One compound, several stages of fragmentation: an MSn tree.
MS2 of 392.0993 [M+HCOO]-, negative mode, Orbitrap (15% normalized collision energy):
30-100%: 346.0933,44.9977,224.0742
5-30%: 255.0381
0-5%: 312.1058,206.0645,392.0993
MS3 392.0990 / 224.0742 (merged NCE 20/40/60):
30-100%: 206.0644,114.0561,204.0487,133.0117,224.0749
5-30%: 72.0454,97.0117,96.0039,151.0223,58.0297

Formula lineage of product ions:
C19H22NO4S2-, minus C8H8O2S gives C11H14NO2S-
Q: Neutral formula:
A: C18H21NO2S2
Q: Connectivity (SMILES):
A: O=C(CSCc1ccccc1)NCC1(O)CCCc2sccc21
